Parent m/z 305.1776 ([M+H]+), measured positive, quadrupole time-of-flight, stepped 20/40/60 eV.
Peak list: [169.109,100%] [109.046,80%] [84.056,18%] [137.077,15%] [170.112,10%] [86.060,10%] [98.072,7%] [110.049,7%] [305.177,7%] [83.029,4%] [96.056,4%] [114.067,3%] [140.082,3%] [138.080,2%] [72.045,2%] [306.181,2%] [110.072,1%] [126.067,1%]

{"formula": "C16H21FN4O", "groups": "tertiary amine, benzene ring, morpholine, aryl fluoride", "smiles": "CCC(c1ccc(F)cc1)N1CCOC(c2nncn2C)C1"}
